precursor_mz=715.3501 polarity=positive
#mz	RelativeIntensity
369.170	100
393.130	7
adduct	[2M+Na]+
formula	C21H22N4O
fragments	369.170 C21H22N4NaO+
rdbe	13
instrument	Bruker timsTOF Pro 2
collision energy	40 eV
ccs	264.9
